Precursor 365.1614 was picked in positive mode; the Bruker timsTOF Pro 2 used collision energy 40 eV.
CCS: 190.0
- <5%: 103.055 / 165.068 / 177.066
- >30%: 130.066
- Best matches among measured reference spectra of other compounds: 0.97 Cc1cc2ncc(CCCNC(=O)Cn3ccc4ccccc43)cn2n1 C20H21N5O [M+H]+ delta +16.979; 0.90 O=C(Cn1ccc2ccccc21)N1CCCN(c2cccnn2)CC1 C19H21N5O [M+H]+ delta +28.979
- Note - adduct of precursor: [M+H]+
- From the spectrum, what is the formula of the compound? C20H20N4O3
- Note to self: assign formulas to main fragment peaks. 130.066 C9H8N+
- Unsaturation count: 13
- Resolved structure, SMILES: c1cc2[nH]ccc2cc1CN(CC)C(=O)Nc1ccc2c(c1)NC(=O)CO2
- Identity: 3-ethyl-3-[(1H-indol-5-yl)methyl]-1-(3-oxo-3,4-dihydro-2H-1,4-benzoxazin-6-yl)urea
